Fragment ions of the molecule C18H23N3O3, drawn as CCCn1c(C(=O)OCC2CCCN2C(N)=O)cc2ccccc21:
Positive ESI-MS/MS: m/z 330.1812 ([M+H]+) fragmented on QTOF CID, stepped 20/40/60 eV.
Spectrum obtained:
117.0586 (14) 127.0877 (25)
130.0663 (11) 143.0738 (6)
144.0453 (6) 158.0975 (10)
168.0815 (7) 186.0926 (100)
Collision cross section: 183.8
